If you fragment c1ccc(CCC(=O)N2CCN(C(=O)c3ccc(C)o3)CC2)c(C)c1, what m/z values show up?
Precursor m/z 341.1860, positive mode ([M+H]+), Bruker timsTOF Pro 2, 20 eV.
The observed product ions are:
[109.0292, 5] "C6H5O2+"; [119.0866, 3] "C9H11+"; [152.0714, 4] "C8H10NO2+"; [195.1134, 100] "C10H15N2O2+"; [259.1450, 6] "C15H19N2O2+"; [341.1874, 17] "C20H25N2O3+"
CCS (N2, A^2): 179.3
